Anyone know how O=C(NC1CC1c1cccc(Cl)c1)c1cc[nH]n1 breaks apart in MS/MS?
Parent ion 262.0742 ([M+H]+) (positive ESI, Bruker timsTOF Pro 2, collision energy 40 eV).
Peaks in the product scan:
95.025 100
115.055 16
116.063 20
125.016 7
151.032 8
168.059 13
